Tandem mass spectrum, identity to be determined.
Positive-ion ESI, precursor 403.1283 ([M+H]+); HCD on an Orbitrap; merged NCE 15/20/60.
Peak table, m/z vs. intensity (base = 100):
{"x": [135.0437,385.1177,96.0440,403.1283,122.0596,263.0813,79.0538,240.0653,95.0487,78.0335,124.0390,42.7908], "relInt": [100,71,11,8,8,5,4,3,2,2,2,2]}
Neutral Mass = 402.1216
Precursor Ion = C23H19N2O5+
Fragments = 385.1177 C23H17N2O4+; 263.0813 C16H11N2O2+; 240.0653 C14H10NO3+; 135.0437 C8H7O2+; 122.0596 C7H8NO+; 79.0538 C6H7+
Neutral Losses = H2O (water) to 385.1177
Diagnostic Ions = 135.0437 = methylenedioxybenzyl or methoxybenzoyl
Formula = C23H18N2O5
Rdbe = 16
Groups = lactam; ketone; alcohol; benzene ring; pyridine
Name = 1-(1,3-benzodioxol-5-ylmethyl)-3-hydroxy-3-[2-oxo-2-(2-pyridinyl)ethyl]-1,3-dihydro-2H-indol-2-one
Smiles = O=C(CC1(O)C(=O)N(Cc2ccc3c(c2)OCO3)c2ccccc21)c1ccccn1
